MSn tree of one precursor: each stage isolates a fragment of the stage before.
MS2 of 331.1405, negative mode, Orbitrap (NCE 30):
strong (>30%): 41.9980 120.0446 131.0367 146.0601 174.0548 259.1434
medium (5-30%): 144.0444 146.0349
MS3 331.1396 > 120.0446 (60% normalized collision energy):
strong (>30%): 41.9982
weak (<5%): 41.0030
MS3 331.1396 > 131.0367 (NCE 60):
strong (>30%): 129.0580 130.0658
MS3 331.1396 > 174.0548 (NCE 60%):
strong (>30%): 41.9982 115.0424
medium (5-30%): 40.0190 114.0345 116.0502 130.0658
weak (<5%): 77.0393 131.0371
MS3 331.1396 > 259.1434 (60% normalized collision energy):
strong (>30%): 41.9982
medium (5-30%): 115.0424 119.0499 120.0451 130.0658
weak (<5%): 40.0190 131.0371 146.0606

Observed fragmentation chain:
C16H19N4O4- -(C9H13N3O3)-> C7H6NO-
C16H19N4O4- -(C8H13O3)-> C8H6N4O-
1. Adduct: [M-H]-
2. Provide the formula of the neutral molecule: C16H20N4O4
3. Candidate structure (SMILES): CC(C(=O)NC(C(=O)O)C(C)CC)n1nnc2ccccc2c1=O
4. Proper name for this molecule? EiM07-17605
